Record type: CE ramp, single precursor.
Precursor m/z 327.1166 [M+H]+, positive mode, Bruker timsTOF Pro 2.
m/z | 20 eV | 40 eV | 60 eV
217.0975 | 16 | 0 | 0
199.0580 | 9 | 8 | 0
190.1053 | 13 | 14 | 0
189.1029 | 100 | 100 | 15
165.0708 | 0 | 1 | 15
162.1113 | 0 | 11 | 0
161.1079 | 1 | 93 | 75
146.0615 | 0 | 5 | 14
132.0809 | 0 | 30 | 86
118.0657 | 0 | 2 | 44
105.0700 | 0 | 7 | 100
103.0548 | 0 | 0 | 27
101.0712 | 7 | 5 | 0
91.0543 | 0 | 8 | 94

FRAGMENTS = 217.0975 C12H13N2O2+; 189.1029 C11H13N2O+; 161.1079 C10H13N2+; 146.0615 C9H8NO+; 132.0809 C9H10N+; 118.0657 C8H8N+; 103.0548 C8H7+; 91.0543 C7H7+
FORMULA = C18H18N2O2S
SMILES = c1cccc(C(Sc2ccccc2)C(=O)N2CCNC(=O)C2)c1
